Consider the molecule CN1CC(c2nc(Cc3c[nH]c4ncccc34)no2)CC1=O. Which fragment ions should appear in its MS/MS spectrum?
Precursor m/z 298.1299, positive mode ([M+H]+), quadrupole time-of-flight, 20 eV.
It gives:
| peak | m/z | Abund | annotation |
| :--- | :--- | :--- | :--- |
| 1 | 98.0605 | 51 | C5H8NO+ |
| 2 | 131.0608 | 596 | C8H7N2+ |
| 3 | 173.0825 | 201 | C9H9N4+ |
| 4 | 227.0931 | 58 | C12H11N4O+ |
| 5 | 255.0880 | 121 | C13H11N4O2+ |
| 6 | 298.1301 | 999 | C15H16N5O2+ |
CCS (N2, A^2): 167.5
